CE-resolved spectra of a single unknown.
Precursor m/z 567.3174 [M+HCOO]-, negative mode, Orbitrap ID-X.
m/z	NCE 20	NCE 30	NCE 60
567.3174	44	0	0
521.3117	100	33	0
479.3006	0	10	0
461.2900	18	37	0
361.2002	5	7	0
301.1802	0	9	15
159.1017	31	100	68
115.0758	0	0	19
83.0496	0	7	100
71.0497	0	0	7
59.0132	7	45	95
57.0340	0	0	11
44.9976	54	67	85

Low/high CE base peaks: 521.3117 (C29H45O8-) / 83.0496 (C5H7O-).
{"fragments": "521.3117 C29H45O8-; 479.3006 C27H43O7-; 461.2900 C27H41O6-; 301.1802 C19H25O3-; 159.1017 C8H15O3-; 115.0758 C6H11O2-; 83.0496 C5H7O-; 59.0132 C2H3O2-", "formula": "C29H46O8", "smiles": "CC(=O)OC1CC2C(=O)C=C3C(CCC4(C)C(C(C)(O)C(O)CCC(C)(C)O)CCC34O)C2(C)CC1O", "name": "3-O-Acetyl-20-hydroxyecdysone", "main_family": "Asteraceae"}
